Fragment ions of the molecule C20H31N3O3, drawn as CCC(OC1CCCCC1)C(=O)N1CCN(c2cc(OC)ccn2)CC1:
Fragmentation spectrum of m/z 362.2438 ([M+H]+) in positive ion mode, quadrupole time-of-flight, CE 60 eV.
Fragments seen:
151.087	100	C8H11N2O+
108.045	16	C6H6NO+
177.102	11	C10H13N2O+
125.072	8	C6H9N2O+
136.064	6	C7H8N2O+
149.072	5	C8H9N2O+
108.069	4	C6H8N2+
194.130	4	C10H16N3O+
83.086	2	C6H11+
119.061	2	C7H7N2+
Ion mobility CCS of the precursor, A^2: 188.6
